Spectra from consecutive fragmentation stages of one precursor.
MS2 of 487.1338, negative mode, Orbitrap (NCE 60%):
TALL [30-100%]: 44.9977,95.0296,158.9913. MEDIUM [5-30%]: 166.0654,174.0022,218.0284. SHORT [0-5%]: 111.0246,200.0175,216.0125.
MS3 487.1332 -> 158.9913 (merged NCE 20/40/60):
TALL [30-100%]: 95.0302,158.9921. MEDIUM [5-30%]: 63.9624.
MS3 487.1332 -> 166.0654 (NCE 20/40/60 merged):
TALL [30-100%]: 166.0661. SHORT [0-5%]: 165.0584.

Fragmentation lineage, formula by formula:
C24H24FN2O6S- -(C12H16FNO6S)-> C12H8N-
Question: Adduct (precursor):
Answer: [M+HCOO]-
Question: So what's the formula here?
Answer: C23H23FN2O4S
Question: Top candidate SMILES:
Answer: O=S(=O)(c1ccc(F)cc1)N(CCO)CC(O)Cn1c2ccccc2c2ccccc21
